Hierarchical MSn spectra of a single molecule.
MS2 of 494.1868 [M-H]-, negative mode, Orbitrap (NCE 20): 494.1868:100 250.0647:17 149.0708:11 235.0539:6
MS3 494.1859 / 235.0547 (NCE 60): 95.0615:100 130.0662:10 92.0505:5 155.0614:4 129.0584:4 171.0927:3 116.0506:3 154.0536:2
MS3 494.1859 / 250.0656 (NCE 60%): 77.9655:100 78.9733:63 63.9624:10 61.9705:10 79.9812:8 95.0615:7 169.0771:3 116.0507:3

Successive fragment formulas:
C25H28N5O4S-, minus C14H17N3O2 gives C11H11N2O2S-
C25H28N5O4S-, minus C14H16N2O2 gives C11H12N3O2S-
Question: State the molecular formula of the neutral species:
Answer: C25H29N5O4S
Question: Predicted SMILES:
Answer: CC(=O)Nc1ccc(NC(=O)C2CCN(S(=O)(=O)c3c(C)nn(-c4ccccc4)c3C)CC2)cc1
Question: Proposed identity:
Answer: 1-[(3,5-DIMETHYL-1-PHENYL-1H-PYRAZOL-4-YL)SULFONYL]-N-(4-ACETAMIDOPHENYL)PIPERIDINE-4-CARBOXAMIDE
